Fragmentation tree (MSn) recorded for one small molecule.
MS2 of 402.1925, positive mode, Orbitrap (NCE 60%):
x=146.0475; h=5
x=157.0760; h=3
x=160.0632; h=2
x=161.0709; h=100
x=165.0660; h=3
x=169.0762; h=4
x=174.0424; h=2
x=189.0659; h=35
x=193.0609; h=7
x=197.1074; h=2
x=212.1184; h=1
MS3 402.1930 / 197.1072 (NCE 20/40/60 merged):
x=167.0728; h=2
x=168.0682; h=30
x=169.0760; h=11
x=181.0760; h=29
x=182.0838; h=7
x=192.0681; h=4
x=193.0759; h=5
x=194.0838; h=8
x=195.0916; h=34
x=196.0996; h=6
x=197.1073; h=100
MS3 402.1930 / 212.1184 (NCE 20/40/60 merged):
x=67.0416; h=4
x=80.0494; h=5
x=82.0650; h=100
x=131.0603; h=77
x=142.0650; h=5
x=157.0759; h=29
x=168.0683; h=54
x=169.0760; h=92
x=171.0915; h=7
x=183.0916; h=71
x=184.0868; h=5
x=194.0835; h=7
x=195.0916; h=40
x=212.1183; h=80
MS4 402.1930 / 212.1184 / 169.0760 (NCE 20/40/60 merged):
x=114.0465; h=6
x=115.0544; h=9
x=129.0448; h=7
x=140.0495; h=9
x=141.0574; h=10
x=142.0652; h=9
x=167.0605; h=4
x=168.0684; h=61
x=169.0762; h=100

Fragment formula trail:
C23H24N5O2+, minus C10H11N3O2 gives C13H13N2+
C23H24N5O2+, minus C10H10N2O2 gives C13H14N3+, minus C2H5N gives C11H9N2+
{"adduct": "[M+H]+", "formula": "C23H23N5O2", "smiles": "Cn1c(=O)c2ccc(C(=O)N3CCC(c4ccc5cccnc5n4)CC3)cc2n1C"}
